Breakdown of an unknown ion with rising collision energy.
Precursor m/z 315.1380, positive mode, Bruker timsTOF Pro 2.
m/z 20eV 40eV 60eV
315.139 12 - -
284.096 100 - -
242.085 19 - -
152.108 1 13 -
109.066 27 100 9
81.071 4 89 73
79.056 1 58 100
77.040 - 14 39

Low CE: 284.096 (C13H18NO4S+) most intense. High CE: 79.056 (C6H7+) most intense.
adduct: [M+H]+
fragments: 284.096 C13H18NO4S+; 242.085 C11H16NO3S+; 152.108 C9H14NO+; 109.066 C7H9O+; 81.071 C6H9+; 79.056 C6H7+; 77.040 C6H5+
formula: C14H22N2O4S
smiles: CNC(=O)CC1CS(=O)(=O)CCN1C(=O)C#CC(C)(C)C
